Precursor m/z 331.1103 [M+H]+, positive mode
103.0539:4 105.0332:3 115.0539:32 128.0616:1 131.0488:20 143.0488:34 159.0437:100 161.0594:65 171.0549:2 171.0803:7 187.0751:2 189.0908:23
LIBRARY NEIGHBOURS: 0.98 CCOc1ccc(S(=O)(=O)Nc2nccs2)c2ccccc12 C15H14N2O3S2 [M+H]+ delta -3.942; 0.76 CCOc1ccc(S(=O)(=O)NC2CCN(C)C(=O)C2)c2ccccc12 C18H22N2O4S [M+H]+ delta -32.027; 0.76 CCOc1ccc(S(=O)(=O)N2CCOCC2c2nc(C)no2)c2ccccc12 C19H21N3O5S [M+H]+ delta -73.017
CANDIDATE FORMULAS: C17H18N2O3S (-2.4 ppm), C8H20FN6O3PS (-2.7 ppm), C9H20ClFN6O2S (-3.3 ppm), C10H24ClN4O2PS (-4.8 ppm); 39 CHNOPSFCl formulas within 5 ppm
FORMULA: C17H18N2O3S
SMILES: CCc1nccn1S(=O)(=O)c1ccc(OCC)c2ccccc12
INSTRUMENT: Orbitrap ID-X
COLLISION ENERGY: 60% (normalized)
